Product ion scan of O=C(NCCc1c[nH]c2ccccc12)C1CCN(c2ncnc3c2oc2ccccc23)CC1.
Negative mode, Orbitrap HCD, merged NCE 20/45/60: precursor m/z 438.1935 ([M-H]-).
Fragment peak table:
41.998:18 98.061:2 110.060:3 159.092:3 184.051:100 252.113:10 253.133:8 295.119:10 438.193:55
